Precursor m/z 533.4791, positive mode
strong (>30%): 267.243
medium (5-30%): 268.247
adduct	[2M+H]+
formula	C16H30N2O
instrument	Bruker timsTOF Pro 2
collision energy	20 eV
ccs	237.1
